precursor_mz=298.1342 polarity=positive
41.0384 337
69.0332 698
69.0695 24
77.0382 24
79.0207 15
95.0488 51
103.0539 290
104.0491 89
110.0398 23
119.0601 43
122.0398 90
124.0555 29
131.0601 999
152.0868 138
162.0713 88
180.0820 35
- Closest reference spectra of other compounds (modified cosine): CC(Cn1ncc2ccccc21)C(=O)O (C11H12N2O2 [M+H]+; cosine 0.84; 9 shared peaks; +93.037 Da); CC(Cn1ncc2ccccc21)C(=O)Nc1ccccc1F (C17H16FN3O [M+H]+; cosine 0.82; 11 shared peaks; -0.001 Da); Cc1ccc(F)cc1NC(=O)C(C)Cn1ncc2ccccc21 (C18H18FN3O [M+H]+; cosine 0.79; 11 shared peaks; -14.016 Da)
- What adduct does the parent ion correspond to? [M+H]+
- Determine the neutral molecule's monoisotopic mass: 297.1277
- Possible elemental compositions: C20H15N3 (+1.1 ppm), C7H14F3N9O (-1.4 ppm), C17H16FN3O (-2.7 ppm); 14 CHNOPSFCl formulas within 5 ppm
- What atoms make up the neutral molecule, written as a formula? C17H16FN3O
- Product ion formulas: 162.0713 C10H9FN+; 152.0868 C9H11FN+; 131.0601 C8H7N2+; 122.0398 C7H5FN+; 119.0601 C7H7N2+; 104.0491 C7H6N+; 69.0332 C4H5O+; 41.0384 C3H5+
- Any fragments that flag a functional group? 77.0382 = phenyl
- Degrees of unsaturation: 11
- Structure, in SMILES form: CC(Cn1ncc2ccccc21)C(=O)Nc1ccc(F)cc1
- Instrument: Orbitrap ID-X
- CE: 60% (normalized)
